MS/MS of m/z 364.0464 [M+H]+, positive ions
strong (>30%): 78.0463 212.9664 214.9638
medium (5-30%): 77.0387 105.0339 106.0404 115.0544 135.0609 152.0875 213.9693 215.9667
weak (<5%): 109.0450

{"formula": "C16H15BrFN3O", "precursor_ion": "C16H16BrFN3O+", "fragments": "212.9664 C7H6BrN2O+, 152.0875 C9H11FN+, 135.0609 C9H8F+, 115.0544 C9H7+, 77.0387 C6H5+", "diagnostic_ions": "109.0450 = fluorobenzyl, 77.0387 = phenyl", "groups": "amide; benzene ring; pyrazole; aryl fluoride; aryl bromide", "smiles": "O=C(NC1CC1c1cccc(F)c1)c1[nH]nc(C2CC2)c1Br", "instrument": "Bruker timsTOF Pro 2", "collision_energy": "40 eV", "ccs": "179.1"}
